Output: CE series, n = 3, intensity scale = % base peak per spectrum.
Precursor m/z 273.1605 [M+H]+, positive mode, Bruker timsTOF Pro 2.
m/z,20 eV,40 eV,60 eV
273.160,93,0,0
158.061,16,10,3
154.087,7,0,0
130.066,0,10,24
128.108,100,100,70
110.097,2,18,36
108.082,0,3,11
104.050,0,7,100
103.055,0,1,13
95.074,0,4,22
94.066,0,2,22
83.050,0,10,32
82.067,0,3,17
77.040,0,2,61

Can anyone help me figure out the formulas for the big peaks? 158.061 C10H8NO+, 130.066 C9H8N+, 128.108 C7H14NO+, 110.097 C7H12N+, 108.082 C7H10N+, 95.074 C6H9N+, 94.066 C6H8N+, 83.050 C5H7O+
Give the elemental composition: C16H20N2O2
Top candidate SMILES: OCC1CCN(Cc2cc(-c3ccccc3)no2)CC1
